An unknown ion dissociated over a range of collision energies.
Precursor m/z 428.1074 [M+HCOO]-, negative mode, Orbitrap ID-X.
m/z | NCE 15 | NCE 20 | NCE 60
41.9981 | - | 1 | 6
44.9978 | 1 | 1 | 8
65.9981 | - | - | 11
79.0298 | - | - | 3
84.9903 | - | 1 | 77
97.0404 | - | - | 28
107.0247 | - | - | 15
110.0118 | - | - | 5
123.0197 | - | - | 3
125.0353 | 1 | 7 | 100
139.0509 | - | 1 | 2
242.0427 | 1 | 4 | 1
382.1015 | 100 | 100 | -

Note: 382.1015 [C17H15F3N3O4-] is the top peak at low CE, replaced by 125.0353 [C5H5N2O2-] once the energy is high.
formula	C17H16F3N3O4
smiles	COC(=O)c1cnn(CC(=O)NC2(c3ccc(OC(F)(F)F)cc3)CC2)c1
